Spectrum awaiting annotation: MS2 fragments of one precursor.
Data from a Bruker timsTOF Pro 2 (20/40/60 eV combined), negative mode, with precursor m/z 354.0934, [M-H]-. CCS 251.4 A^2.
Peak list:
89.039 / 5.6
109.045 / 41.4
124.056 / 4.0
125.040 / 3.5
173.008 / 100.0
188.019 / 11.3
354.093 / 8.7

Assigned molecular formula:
C15H18FN3O4S
What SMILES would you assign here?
n1c(C)c(C(NS(=O)(=O)c2cc(C)cc(F)c2)C(=O)O)c(C)n1C
Compound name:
2-(3-fluoro-5-methylbenzenesulfonamido)-2-(1,3,5-trimethyl-1H-pyrazol-4-yl)acetic acid
